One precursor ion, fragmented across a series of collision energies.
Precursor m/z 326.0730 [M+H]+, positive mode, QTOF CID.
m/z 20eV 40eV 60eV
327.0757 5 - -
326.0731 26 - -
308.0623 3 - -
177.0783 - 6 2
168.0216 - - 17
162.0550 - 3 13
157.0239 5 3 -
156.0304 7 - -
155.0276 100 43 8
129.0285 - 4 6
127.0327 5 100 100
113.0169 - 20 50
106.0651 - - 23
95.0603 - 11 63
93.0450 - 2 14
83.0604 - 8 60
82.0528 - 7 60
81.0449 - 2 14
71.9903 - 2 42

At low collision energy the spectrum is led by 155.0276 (C6H7N2OS+); at high energy, 127.0327 (C5H7N2S+) takes over.
- Annotated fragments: 168.0216 C8H7ClNO+; 162.0550 C9H8NO2+; 155.0276 C6H7N2OS+; 127.0327 C5H7N2S+; 113.0169 C4H5N2S+; 106.0651 C7H8N+; 83.0604 C4H7N2+; 82.0528 C4H6N2+
- what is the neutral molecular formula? C14H16ClN3O2S
- Annotated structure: COc1cc(Cl)c(C)cc1NC(=O)CSc1nccn1C
